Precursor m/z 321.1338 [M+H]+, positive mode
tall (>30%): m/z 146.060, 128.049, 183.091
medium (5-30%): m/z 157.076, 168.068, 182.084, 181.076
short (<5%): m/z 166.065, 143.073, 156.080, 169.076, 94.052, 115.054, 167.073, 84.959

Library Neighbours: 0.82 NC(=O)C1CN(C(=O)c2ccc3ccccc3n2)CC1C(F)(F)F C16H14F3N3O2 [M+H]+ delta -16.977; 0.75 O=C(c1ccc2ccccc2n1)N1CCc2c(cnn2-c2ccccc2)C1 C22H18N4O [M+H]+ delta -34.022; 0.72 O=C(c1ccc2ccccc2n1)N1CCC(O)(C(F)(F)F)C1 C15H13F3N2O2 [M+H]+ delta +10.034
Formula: C18H16N4O2
Fragments: 183.091 C12H11N2+, 168.068 C11H8N2+, 157.076 C10H9N2+, 146.060 C9H8NO+, 128.049 C9H6N+
Rdbe: 13
Groups: amide; benzene ring; pyridine
Smiles: NC(=O)c1cc(OC2CN(c3ccc4ccccc4n3)C2)ccn1
Name: 4-{[1-(quinolin-2-yl)azetidin-3-yl]oxy}pyridine-2-carboxamide
Instrument: Orbitrap ID-X
Collision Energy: NCE 60
